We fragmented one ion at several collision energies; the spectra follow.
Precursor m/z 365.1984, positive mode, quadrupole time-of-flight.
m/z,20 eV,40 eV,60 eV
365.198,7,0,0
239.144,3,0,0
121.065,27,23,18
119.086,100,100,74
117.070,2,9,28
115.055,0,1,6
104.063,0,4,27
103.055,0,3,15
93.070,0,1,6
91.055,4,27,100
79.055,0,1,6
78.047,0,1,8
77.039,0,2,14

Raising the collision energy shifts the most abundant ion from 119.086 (C9H11+) to 91.055 (C7H7+).
1. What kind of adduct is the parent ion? [M+H]+
2. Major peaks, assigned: 121.065 C8H9O+; 119.086 C9H11+; 117.070 C9H9+; 104.063 C8H8+; 103.055 C8H7+; 91.055 C7H7+; 77.039 C6H5+
3. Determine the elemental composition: C21H24N4O2
4. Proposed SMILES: CCc1ccc(Cn2nnc(C(=O)NCc3cccc(OC)c3)c2C)cc1
